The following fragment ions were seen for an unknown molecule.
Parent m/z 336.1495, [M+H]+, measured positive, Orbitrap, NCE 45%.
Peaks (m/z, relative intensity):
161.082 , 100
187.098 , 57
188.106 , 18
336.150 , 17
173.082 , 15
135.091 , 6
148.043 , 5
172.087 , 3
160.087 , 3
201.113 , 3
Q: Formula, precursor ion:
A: C15H22N5O2S+
Q: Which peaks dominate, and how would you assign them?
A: 188.106 C10H12N4+, 187.098 C10H11N4+, 173.082 C9H9N4+, 161.082 C8H9N4+, 160.087 C9H10N3+, 148.043 C5H10NO2S+
Q: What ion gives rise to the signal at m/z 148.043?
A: C5H10NO2S+
Q: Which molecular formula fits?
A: C15H21N5O2S
Q: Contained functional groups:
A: aniline nitrogen; sulfonamide; pyrimidine
Q: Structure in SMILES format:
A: Cc1cc2ncnc(N3CC(CN(C)S(=O)(=O)C4CC4)C3)c2[nH]1
